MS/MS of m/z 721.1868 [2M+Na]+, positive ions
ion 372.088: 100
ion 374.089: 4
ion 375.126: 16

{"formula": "C17H19NO5S", "instrument": "Bruker timsTOF Pro 2", "collision_energy": "20 eV", "ccs": "258.6"}
